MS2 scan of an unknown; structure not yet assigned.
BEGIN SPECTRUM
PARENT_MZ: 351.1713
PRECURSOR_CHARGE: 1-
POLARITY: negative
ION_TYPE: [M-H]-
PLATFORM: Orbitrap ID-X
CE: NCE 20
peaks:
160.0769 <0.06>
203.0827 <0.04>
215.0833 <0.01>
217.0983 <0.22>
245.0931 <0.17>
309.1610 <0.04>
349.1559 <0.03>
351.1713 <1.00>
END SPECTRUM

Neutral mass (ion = [M-H]-): 351.1713 + 1.0073 = 352.1786 Da.
Filtering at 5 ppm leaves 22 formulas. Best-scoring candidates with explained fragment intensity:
C21H24N2O3 -0.3 ppm, 97%
C11H22F2N8O3 +0.8 ppm, 83%
C18H25FN2O4 -3.6 ppm, 86%
Since C21H24N2O3 explains more fragment intensity than any rival, it was chosen (-0.3 ppm, RDBE 11).
Given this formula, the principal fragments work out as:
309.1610 C19H21N2O2-, loss of ketene (C2H2O)
245.0931 C13H13N2O3-, loss of C8H10
217.0983 C12H13N2O2-, loss of C9H10O
203.0827 C11H11N2O2-, loss of C10H12O
160.0769 C10H10NO-, loss of C11H13NO2
Annotation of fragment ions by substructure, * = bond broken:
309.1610 *N1CCc2cc(C(=O)NCC(O)c3cc(C)cc(C)c3)ccc21
245.0931 *C(O)CNC(=O)c1ccc2c(c1)CCN2C(C)=O
217.0983 *CNC(=O)c1ccc2c(c1)CCN2C(C)=O
203.0827 *NC(=O)c1ccc2c(c1)CCN2C(C)=O
Conclusion: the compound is CC(=O)N1CCc2cc(C(=O)NCC(O)c3cc(C)cc(C)c3)ccc21, formula C21H24N2O3.
